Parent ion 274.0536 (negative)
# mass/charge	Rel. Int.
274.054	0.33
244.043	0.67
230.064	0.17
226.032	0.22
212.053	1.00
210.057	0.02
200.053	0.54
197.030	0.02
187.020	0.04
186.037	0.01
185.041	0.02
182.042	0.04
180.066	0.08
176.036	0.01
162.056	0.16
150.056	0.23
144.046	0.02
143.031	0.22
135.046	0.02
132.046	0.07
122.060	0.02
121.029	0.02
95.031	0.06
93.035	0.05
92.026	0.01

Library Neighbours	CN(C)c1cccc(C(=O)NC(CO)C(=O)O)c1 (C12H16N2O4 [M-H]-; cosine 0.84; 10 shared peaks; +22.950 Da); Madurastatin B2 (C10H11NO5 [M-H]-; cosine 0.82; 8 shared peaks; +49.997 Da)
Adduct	[M-H]-
Formula	C11H11F2NO5
Fragments	244.043 C10H8F2NO4-; 212.053 C10H8F2NO2-; 200.053 C9H8F2NO2-; 150.056 C8H8NO2-; 143.031 C7H5F2O-
Smiles	O=C(NC(CO)C(=O)O)c1cccc(OC(F)F)c1
Instrument	Bruker timsTOF Pro 2
Collision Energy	20/40/60 eV combined
Ccs	160.4
